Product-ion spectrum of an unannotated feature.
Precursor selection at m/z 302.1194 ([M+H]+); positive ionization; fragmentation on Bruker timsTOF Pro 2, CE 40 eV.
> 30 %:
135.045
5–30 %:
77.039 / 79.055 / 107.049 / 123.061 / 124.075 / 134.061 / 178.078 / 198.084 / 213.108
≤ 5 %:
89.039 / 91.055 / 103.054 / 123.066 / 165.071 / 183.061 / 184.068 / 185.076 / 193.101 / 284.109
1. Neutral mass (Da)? 301.1114
2. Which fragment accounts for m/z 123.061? C8H8F+
3. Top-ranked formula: C17H16FNO3
4. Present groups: carboxylic acid, amide, benzene ring, aryl fluoride
5. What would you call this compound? 3-{[2-(2-fluorophenyl)propanamido]methyl}benzoic acid
6. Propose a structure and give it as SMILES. C(=O)(O)c1cccc(CNC(=O)C(C)c2ccccc2F)c1
